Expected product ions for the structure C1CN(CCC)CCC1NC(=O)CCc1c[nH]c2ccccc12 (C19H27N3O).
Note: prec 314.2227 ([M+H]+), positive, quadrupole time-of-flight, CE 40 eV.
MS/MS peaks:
ABUNDANT (over 30%) at m/z 126.1281 [C8H16N+] 130.0655 [C9H8N+].
LESS ABUNDANT (5 to 30%) at m/z 84.0809 [C5H10N+] 98.0963 [C6H12N+] 126.0916 [C7H12NO+].
LOW ABUNDANCE (up to 5%) at m/z 72.0807 [C4H10N+] 124.1126 [C8H14N+] 143.1550 [C8H19N2+] 255.1496 [C16H19N2O+] 314.2227 [C19H28N3O+].
